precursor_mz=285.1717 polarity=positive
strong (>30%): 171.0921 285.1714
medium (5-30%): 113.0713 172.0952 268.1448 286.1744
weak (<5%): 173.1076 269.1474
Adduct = [M+H]+
Neutral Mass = 284.1637
Formula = C16H20N4O
Name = 1-{[3-(1-methyl-1H-pyrazol-4-yl)phenyl]methyl}pyrrolidine-3-carboxamide
Smiles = Cn1cc(-c2cccc(CN3CCC(C(N)=O)C3)c2)cn1
Instrument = Bruker timsTOF Pro 2
Collision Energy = 20 eV
Ccs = 175.1
